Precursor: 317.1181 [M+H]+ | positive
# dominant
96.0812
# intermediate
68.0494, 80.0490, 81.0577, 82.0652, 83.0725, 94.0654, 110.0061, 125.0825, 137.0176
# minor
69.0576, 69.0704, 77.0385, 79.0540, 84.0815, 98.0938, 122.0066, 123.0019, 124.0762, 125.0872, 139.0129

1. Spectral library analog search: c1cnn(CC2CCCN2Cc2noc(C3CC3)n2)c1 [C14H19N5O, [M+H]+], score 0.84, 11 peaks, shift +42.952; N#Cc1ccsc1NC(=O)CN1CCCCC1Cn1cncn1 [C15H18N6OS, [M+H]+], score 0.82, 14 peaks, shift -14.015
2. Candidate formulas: C14H16N6OS (+0.6 ppm), C12H25ClO5S (-0.9 ppm), C19H18F2S (+3.5 ppm), C15H18F2O5 (-4.4 ppm); 57 CHNOPSFCl formulas within 10 ppm
3. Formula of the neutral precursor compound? C14H16N6OS
4. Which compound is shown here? N-(3-cyanothiophen-2-yl)-2-{2-[(1H-1,2,4-triazol-1-yl)methyl]pyrrolidin-1-yl}acetamide
5. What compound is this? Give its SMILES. N#Cc1ccsc1NC(=O)CN1CCCC1Cn1cncn1
6. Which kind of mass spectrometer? Bruker timsTOF Pro 2
7. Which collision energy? 60 eV
8. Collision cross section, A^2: 166.4
